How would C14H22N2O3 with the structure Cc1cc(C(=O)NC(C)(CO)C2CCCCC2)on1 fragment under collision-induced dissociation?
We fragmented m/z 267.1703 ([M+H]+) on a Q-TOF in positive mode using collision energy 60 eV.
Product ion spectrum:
strong (>30%): 81.0708 82.0296
medium (5-30%): 67.0547 77.0394 79.0553 110.0238 127.0518
weak (<5%): 91.0555
